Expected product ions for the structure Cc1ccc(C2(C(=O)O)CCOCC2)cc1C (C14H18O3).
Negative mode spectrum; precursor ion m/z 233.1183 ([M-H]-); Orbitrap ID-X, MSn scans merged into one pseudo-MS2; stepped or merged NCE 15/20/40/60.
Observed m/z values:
233.1175;25 C14H17O3-
201.0916;76 C13H13O2-
189.1279;82 C13H17O-
187.1120;69 C13H15O-
173.0967;100 C12H13O-
157.1021;41 C12H13-
143.0862;19 C11H11-
131.0864;30 C10H11-
